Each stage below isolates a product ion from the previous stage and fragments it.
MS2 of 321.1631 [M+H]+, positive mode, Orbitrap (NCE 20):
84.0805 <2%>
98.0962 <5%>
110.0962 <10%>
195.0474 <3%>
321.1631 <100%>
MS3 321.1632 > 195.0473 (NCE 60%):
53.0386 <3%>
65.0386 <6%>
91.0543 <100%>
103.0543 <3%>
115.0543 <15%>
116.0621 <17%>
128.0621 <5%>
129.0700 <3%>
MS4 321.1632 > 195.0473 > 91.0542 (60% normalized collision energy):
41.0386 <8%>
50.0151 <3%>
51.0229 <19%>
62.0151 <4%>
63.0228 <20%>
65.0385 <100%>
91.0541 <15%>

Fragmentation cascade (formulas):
C17H25N2O2S+ -(C7H14N2)-> C10H11O2S+ -(C3H4O2S)-> C7H7+
Formula	C17H24N2O2S
Smiles	O=S(=O)(c1ccc2c(c1)CCCC2)N1CC(N2CCCC2)C1
